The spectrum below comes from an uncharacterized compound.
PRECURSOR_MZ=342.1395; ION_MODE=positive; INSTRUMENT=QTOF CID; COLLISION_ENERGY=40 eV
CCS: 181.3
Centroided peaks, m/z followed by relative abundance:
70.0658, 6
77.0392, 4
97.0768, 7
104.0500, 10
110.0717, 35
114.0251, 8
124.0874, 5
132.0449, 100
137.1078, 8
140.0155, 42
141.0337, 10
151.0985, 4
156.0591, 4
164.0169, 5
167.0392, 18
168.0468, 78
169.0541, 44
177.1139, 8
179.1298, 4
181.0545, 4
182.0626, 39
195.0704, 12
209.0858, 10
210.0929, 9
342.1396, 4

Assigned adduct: [M+H]+. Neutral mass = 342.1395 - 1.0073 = 341.1322 Da.
10 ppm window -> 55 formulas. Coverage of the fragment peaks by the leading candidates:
C14H20FN5O2S +0.1 ppm, 100%
C17H19N5OS +3.5 ppm, 100%
C14H23N5OS2 -6.4 ppm, 96%
C14H17F2N5O3 +6.7 ppm, 97%
Coverage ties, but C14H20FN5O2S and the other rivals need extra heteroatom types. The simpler C17H19N5OS is right (+3.5 ppm; RDBE 11).
Explaining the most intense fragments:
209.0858 C9H13N4S+, loss of C8H7NO
195.0704 C8H11N4S+, loss of C9H9NO
177.1139 C9H13N4+, loss of C8H7NOS
169.0541 C6H9N4S+, loss of C11H11NO
167.0392 C6H7N4S+, loss of C11H13NO
132.0449 C8H6NO+, loss of C9H14N4S
110.0717 C5H8N3+, loss of C12H12N2OS
104.0500 C7H6N+, loss of C10H14N4OS
70.0658 C4H8N+, loss of C13H12N4OS; pyrrolinium (proline/pyrrolidine immonium)
Compound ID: 2-({[4-cyclopropyl-5-(pyrrolidin-1-yl)-4H-1,2,4-triazol-3-yl]sulfanyl}methyl)-1,3-benzoxazole; molecular formula C17H19N5OS; SMILES c1ccc2oc(CSc3nnc(N4CCCC4)n3C3CC3)nc2c1
